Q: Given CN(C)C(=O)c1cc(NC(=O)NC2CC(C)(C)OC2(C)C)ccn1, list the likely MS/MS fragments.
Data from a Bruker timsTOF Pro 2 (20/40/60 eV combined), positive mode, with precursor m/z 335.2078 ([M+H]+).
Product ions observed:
335.2085; 100
317.1984; 7
279.1459; 3
209.1043; 4
192.0775; 45
166.0982; 60
147.0196; 8
144.1389; 3
126.1281; 2
121.0402; 19
119.0245; 19
111.0560; 2
109.1017; 2
93.0453; 74
